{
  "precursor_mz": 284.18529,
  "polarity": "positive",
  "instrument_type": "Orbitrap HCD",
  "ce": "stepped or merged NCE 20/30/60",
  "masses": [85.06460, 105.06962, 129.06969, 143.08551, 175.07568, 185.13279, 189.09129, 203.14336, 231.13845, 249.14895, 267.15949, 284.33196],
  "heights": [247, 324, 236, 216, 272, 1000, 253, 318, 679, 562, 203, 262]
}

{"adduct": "[M+NH4]+", "neutral_mass": "266.1518", "candidate_formulas": "C13H24F2OS (-0.5 ppm), C15H22O4 (-1.3 ppm), C16H23FS (+3.8 ppm), C8H19FN6O3 (+4.5 ppm); 7 CHNOPSFCl formulas within 5 ppm", "formula": "C15H22O4", "precursor_ion": "C15H26NO4+", "fragments": "249.14895 C15H21O3+, 231.13845 C15H19O2+, 185.13279 C14H17+", "np_class": "Terpenoids; Sesquiterpenoids", "groups": "lactone, alcohol", "smiles": "C=C1C(=O)OC2CC(C)=C(C(C)CCCO)C(O)C12", "name": "britannilactone"}
